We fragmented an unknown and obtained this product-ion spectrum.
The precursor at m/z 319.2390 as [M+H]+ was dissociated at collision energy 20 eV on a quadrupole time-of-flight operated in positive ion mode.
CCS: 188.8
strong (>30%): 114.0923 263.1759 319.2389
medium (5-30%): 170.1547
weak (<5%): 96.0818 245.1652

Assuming [M+H]+, what neutral mass results? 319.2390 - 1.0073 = 318.2317 Da.
Entry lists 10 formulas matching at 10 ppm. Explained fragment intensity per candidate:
C19H30N2O2 +3.1 ppm, 99%
C14H31ClN6 +5.8 ppm, 55%
C12H27FN8O +8.0 ppm, 99%
Equal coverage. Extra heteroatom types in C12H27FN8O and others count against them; C19H30N2O2 stands (+3.1 ppm, RDBE 6).
MS2 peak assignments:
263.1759 C15H23N2O2+, loss of butene (C4H8)
170.1547 C10H20NO+, loss of C9H11NO
114.0923 C6H12NO+, loss of C13H19NO
So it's CCc1ccc(NC(=O)C(C)N2CCC(OC(C)(C)C)C2)cc1, which fits C19H30N2O2.
